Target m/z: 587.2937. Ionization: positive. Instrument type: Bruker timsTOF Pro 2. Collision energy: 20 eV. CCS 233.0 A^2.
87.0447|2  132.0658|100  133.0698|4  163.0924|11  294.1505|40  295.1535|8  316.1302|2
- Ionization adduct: [2M+H]+
- So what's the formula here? C16H20FNO3
- how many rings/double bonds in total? 7
- Functional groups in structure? amide, benzene ring, aryl fluoride
- Can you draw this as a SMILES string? O=C(NC1(c2ccc(F)cc2)CCCC1)C1COCCO1
- Which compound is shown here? N-[1-(4-fluorophenyl)cyclopentyl]-1,4-dioxane-2-carboxamide
